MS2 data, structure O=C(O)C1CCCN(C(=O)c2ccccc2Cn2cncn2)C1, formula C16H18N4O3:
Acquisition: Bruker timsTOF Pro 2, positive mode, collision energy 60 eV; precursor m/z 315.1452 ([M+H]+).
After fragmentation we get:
- 77.0398|9 (C6H5+)
- 91.0552|100 (C7H7+)
- 104.0510|8 (C7H6N+)
- 105.0346|4 (C7H5O+)
- 116.0504|8 (C8H6N+)
- 118.0417|3
- 119.0501|35 (C8H7O+)
- 132.0453|19 (C8H6NO+)
- 134.0607|4 (C8H8NO+)
- 146.0609|33 (C9H8NO+)
- 159.0561|26
- 186.0673|5 (C10H8N3O+)
CCS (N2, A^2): 171.0
